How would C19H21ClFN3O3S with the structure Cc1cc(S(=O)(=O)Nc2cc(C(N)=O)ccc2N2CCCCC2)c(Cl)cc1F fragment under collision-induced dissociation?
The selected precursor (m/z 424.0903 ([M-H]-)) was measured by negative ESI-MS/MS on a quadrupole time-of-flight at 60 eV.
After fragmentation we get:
1) 135.057 (0.360)
2) 142.041 (0.114) = C8H4N3-
3) 143.007 (0.286) = C7H5ClF-
4) 150.068 (1.000) = C7H8N3O-
5) 160.052 (0.911) = C8H6N3O-
6) 162.068 (0.133) = C8H8N3O-
7) 206.969 (0.181) = C7H5ClFO2S-
8) 212.077 (0.106)
9) 216.114 (0.444) = C12H14N3O-
10) 218.130 (0.757) = C12H16N3O-
11) 255.081 (0.364)
12) 424.092 (0.152) = C19H20ClFN3O3S-
